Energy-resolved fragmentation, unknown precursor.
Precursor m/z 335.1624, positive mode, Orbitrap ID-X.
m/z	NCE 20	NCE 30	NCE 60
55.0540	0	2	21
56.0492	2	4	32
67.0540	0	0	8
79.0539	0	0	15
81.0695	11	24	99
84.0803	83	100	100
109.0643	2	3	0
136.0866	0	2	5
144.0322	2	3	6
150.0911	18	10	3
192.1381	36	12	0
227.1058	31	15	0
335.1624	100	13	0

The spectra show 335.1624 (C17H24ClN4O+) as the strongest signal at low energy, with 84.0803 (C5H10N+) taking its place at high energy.
Determine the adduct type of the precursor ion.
[M+H]+
From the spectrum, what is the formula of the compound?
C17H23ClN4O
Elucidated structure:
CN(c1ncc(Cl)cn1)C1CCN(C(=O)C2CC=CCC2)CC1
